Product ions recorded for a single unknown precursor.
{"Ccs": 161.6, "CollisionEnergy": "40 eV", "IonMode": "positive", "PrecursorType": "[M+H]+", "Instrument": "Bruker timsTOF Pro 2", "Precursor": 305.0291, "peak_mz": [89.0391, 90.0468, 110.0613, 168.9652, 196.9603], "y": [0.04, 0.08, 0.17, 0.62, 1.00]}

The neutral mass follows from [M+H]+ as 305.0291 - 1.0073 = 304.0218 Da.
Allowing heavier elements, C14H13BrN2O fits at +2.3 ppm (RDBE 9).
Fragment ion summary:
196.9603 C8H6BrO+, loss of C6H8N2
168.9652 C7H6Br+, loss of C7H8N2O
90.0468 C7H6+, loss of C7H8BrN2O
89.0391 C7H5+, loss of C7H9BrN2O
Identified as Cc1cc(NC(=O)c2cccc(C)c2Br)ccn1 (molecular formula C14H13BrN2O).
